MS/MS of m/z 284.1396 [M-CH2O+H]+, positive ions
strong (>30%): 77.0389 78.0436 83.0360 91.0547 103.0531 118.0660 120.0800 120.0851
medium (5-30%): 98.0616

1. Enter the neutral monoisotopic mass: 313.1426
2. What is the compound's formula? C17H19N3O3
3. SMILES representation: COc1cccc(-c2cc(C(=O)N3CC4COCC4C3)[nH]n2)c1
4. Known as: 5-[(3aR,6aS)-hexahydro-1H-furo[3,4-c]pyrrole-5-carbonyl]-3-(3-methoxyphenyl)-1H-pyrazole
5. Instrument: Bruker timsTOF Pro 2
6. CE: 60 eV
7. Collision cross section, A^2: 170.1
